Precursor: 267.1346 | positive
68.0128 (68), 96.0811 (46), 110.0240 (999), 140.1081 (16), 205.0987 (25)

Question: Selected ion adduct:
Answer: [M+H]+
Question: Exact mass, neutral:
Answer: 266.1267
Question: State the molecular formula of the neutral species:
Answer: C13H18N2O4
Question: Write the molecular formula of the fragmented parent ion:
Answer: C13H19N2O4+
Question: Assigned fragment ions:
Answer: 110.0240 C5H4NO2+; 96.0811 C6H10N+; 68.0128 C3H2NO+
Question: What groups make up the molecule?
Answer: carboxylic acid, amide, piperidine
Question: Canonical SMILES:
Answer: Cc1ocnc1C(=O)N1CCCC(CCC(=O)O)C1
Question: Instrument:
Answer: Bruker timsTOF Pro 2
Question: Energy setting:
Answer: 40 eV
Question: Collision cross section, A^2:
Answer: 155.5
